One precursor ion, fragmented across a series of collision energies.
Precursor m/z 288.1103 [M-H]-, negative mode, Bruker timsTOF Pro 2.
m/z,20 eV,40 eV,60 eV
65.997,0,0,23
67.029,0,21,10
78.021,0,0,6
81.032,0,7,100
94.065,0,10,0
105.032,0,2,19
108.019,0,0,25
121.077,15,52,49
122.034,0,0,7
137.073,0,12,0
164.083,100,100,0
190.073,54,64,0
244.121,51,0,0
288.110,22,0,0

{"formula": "C13H15N5O3", "smiles": "O=C(O)Cn1ccc(NC(=O)c2cnn(CC3CC3)c2)n1"}
